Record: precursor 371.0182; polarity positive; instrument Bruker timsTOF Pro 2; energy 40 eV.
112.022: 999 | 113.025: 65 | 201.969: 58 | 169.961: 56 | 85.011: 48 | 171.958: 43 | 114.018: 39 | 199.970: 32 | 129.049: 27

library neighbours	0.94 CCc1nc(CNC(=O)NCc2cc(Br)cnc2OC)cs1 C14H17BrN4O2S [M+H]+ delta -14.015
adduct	[M+H]+
neutral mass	370.0099
formula	C13H15BrN4O2S
precursor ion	C13H16BrN4O2S+
smiles	COc1ncc(Br)cc1CNC(=O)NC(C)c1cscn1
